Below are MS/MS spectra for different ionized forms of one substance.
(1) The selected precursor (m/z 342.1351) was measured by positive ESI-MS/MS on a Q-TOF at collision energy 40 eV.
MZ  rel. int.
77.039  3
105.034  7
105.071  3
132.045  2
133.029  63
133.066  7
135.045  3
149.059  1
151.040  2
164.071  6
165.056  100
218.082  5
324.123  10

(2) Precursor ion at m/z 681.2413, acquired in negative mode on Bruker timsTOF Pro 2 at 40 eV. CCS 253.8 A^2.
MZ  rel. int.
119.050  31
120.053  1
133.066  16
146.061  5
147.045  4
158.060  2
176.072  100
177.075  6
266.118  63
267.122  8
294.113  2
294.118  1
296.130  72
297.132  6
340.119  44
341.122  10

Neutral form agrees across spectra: 341.1278 from 342.1351 as [M+H]+; 341.1243 from 681.2413 as [2M-H]-.
Formula: C19H19NO5
Fragments: from the [M+H]+ precursor, 324.123 C19H18NO4+; 165.056 C9H9O3+; 133.066 C9H9O+; 133.029 C8H5O2+; 105.034 C7H5O+
Name: 5-{[(3,4-dihydro-2H-1-benzopyran-3-yl)formamido]methyl}-2-methoxybenzoic acid
Smiles: COc1ccc(CNC(=O)C2COc3ccccc3C2)cc1C(=O)O
